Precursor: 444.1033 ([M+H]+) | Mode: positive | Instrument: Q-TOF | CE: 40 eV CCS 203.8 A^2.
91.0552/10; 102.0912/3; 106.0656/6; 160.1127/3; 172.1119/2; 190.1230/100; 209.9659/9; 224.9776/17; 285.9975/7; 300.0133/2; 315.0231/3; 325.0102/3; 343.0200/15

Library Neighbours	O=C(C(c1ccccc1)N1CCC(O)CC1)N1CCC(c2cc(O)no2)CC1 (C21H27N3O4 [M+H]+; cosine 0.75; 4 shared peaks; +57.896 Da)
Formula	C20H22BrN5O2
Smiles	O=C(NCc1nc2ncc(Br)cc2[nH]1)C(c1ccccc1)N1CCC(O)CC1
